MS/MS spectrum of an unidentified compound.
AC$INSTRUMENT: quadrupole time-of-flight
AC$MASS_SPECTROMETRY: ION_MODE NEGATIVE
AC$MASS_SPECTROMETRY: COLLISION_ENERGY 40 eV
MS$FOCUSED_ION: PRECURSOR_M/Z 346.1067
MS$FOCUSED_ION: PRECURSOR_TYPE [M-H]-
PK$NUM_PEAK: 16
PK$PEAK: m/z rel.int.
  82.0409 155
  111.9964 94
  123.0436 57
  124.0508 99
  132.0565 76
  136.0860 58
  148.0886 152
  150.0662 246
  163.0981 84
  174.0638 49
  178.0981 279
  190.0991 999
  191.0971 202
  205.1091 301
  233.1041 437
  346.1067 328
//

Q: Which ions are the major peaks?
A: 233.1041 C11H13N4O2-, 205.1091 C10H13N4O-, 190.0991 C10H12N3O-, 178.0981 C9H12N3O-, 150.0662 C7H8N3O-, 148.0886 C8H10N3-, 124.0508 C5H6N3O-, 82.0409 C3H4N3-
Q: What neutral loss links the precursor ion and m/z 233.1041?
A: C5H4ClN
Q: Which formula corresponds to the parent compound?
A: C16H18ClN5O2
Q: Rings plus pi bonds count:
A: 10
Q: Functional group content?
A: amide; pyridine; piperidine; pyrazole; aryl chloride
Q: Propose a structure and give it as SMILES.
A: CC(=O)Nc1c[nH]nc1C1CCCN(C(=O)c2ccncc2Cl)C1
